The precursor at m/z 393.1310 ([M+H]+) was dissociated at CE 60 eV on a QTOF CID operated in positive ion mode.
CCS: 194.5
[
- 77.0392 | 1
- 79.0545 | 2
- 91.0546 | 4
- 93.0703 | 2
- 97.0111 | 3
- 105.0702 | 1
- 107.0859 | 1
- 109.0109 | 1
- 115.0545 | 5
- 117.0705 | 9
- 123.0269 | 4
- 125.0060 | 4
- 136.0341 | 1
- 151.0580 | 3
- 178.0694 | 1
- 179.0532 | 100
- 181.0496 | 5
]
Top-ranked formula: C19H24N2O3S2. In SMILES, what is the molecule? CN(C)S(=O)(=O)c1ccccc1CNC(=O)c1cc2c(s1)CCCCC2. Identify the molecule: N-{[2-(dimethylsulfamoyl)phenyl]methyl}-4H,5H,6H,7H,8H-cyclohepta[b]thiophene-2-carboxamide.
